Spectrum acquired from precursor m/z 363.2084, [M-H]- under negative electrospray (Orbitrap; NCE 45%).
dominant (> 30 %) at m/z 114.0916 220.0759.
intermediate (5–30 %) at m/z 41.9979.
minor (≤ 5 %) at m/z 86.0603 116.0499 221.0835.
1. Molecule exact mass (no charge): 364.2151
2. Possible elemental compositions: C10H27F3N8O3 (-0.4 ppm), C23H28N2O2 (+1.6 ppm), C22H33ClO2 (-3.4 ppm); 17 CHNOPSFCl formulas within 5 ppm
3. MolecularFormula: C23H28N2O2
4. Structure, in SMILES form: CCC(CC)C(=O)NCC(c1ccc(OC)cc1)c1c[nH]c2ccccc12
